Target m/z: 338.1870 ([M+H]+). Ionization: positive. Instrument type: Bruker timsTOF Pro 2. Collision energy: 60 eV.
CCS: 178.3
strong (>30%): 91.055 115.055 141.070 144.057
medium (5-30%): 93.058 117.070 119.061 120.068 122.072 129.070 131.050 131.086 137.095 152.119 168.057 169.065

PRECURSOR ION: C20H24N3O2+
FORMULA: C20H23N3O2
RDBE: 11
GROUPS: amide; aniline nitrogen; benzene ring; pyridine
SMILES: CN(C)c1ncccc1N(C)C(=O)C1CC12CCOc1ccccc12
